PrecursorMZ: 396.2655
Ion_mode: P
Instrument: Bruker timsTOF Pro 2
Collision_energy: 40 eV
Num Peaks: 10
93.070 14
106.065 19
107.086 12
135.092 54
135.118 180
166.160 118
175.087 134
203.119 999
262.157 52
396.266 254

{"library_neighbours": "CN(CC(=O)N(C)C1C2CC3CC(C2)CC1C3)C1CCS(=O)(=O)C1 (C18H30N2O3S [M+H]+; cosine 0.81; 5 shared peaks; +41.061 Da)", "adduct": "[M+H]+", "formula": "C24H33N3O2", "fragments": "203.119 C12H15N2O+, 175.087 C10H11N2O+, 135.118 C10H15+", "groups": "amide; lactam; pyridine", "smiles": "CCN1C(=O)CCC(C(=O)N(C)C2C3CC4CC(C3)CC2C4)C1c1ccncc1", "name": "(2S,3S)-N-(adamantan-2-yl)-1-ethyl-N-methyl-6-oxo-2-(pyridin-4-yl)piperidine-3-carboxamide"}
